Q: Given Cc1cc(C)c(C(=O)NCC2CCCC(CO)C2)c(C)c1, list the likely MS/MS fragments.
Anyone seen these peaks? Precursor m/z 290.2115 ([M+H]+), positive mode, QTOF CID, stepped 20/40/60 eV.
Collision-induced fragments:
picco 147.0810: 100
picco 119.0859: 24
picco 91.0546: 8
picco 290.2118: 8
picco 121.1014: 6
picco 105.0701: 4
picco 109.1016: 3
picco 79.0547: 3
picco 77.0392: 2
picco 103.0544: 2
picco 164.1073: 2
picco 117.0703: 2
picco 272.2012: 2
picco 67.0548: 2
CCS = 175.0
